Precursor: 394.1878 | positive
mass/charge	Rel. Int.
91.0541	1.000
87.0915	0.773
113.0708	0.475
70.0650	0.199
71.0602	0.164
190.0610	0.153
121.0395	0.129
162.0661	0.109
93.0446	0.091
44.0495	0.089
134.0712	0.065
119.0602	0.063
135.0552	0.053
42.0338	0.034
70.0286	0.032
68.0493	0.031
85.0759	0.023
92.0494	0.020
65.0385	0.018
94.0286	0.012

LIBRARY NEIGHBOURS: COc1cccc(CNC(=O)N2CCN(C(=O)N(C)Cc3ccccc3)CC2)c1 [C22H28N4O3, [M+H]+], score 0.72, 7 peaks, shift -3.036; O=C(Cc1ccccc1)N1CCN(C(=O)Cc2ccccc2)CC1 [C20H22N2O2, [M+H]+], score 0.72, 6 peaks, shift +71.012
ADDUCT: [M+H]+
FORMULA: C21H23N5O3
FRAGMENTS: 190.0610 C9H8N3O2+; 162.0661 C8H8N3O+; 121.0395 C6H5N2O+; 113.0708 C5H9N2O+; 91.0541 C7H7+; 87.0915 C4H11N2+; 71.0602 C3H7N2+; 70.0650 C4H8N+
DIAGNOSTIC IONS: 91.0541 = benzyl/tropylium
RDBE: 13
SMILES: Cn1cc(NC(=O)N2CCN(C(=O)Cc3ccccc3)CC2)c(-c2ccco2)n1
INSTRUMENT: Orbitrap ID-X
COLLISION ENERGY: NCE 60%
